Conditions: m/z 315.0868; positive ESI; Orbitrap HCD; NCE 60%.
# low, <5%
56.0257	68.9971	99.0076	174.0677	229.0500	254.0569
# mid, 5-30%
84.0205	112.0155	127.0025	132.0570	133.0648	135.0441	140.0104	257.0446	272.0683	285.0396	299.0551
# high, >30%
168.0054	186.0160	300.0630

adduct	[M+H]+
neutral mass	314.0790
candidate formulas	C17H14O6 (+1.5 ppm), C11H7FN10O (+2.2 ppm), C10H12ClFN8O (-3.6 ppm); 32 CHNOPSFCl formulas within 5 ppm
formula	C17H14O6
fragments	300.0630 C16H12O6+, 299.0551 C16H11O6+, 272.0683 C15H12O5+, 257.0446 C14H9O5+, 135.0441 C8H7O2+
neutral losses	CH3 (a methyl radical) to 300.0630
class	Phenylpropanoids and polyketides / Flavonoids
np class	Shikimates and Phenylpropanoids / Flavonoids / Flavones
smiles	COc1ccc(-c2cc(=O)c3c(O)c(OC)c(O)cc3o2)cc1
name	Pectolinarigenin
reported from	Cirsium japonicum, Millingtonia hortensis, Schkuhria pinnata, among others
